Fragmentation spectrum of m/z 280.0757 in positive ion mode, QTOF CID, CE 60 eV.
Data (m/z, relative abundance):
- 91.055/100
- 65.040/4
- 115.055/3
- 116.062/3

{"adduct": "[M+H]+", "formula": "C12H13N3O3S", "precursor_ion": "C12H14N3O3S+", "fragments": "91.055 C7H7+", "rdbe": "8", "smiles": "C=CCn1c(S(=O)(=O)Cc2ccccc2)n[nH]c1=O"}
